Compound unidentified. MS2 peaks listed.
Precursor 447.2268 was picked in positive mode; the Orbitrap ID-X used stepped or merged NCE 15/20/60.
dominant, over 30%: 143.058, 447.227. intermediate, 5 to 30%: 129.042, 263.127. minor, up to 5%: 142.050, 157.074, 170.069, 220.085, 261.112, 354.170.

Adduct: [M+Na]+
Fragments: 263.127 C14H16N4Na+; 143.058 C7H8N2Na+; 129.042 C6H6N2Na+
Formula: C26H28N6
Rdbe: 16
Name: TPEN
Smiles: c1ccc(CN(CCN(Cc2ccccn2)Cc2ccccn2)Cc2ccccn2)nc1
